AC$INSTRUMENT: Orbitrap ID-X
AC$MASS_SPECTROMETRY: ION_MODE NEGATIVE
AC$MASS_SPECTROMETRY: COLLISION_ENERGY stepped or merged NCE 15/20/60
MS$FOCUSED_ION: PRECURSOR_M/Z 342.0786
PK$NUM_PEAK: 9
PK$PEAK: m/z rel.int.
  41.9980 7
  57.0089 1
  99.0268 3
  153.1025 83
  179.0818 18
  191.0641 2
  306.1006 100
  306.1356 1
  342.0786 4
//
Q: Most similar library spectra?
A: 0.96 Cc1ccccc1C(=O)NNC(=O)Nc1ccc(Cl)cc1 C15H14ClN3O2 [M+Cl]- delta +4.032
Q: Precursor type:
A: [M+Cl]-
Q: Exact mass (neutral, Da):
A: 307.1088
Q: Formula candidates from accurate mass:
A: C15H18ClN3O2 (+1.4 ppm), C12H19ClFN3O3 (-2.3 ppm), C10H19Cl2N7 (+4.2 ppm), C14H23Cl2NO2 (-4.5 ppm); 20 CHNOPSFCl formulas within 5 ppm
Q: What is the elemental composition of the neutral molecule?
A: C15H18ClN3O2
Q: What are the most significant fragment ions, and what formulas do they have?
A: 306.1006 C15H17ClN3O2-, 179.0818 C9H11N2O2-, 153.1025 C8H13N2O-, 41.9980 CNO-
Q: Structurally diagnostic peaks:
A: 41.9980 = cyanate
Q: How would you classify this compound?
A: Benzene and substituted derivatives / N-phenylureas
Q: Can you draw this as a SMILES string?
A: c1cc(NC(=O)NNC(=O)C2C3CCCCC32)ccc1Cl
